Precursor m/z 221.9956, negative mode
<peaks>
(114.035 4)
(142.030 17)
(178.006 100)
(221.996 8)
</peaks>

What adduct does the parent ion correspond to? [M-H]-
Formulas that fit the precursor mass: C8H2FN3O4 (-0.3 ppm), C6H4F3N3OS (+0.7 ppm), C8H8ClF2NS (-2.4 ppm), C10H6ClNO3 (-3.3 ppm); 6 CHNOPSFCl formulas within 5 ppm
Molecular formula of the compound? C10H6ClNO3
Which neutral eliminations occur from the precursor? CO2 (carbon dioxide) to 178.006
Can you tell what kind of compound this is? Quinolines and derivatives / Quinoline carboxylic acids
Annotated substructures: carboxylic acid, benzene ring, pyridine, aryl chloride
Which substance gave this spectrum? 7-Chlorokynurenic acid
Write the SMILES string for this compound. O=C(O)c1cc(=O)c2ccc(Cl)cc2[nH]1
Instrument: Orbitrap ID-X, MSn scans merged into one pseudo-MS2
Energy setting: NCE 15/20/40/60 merged
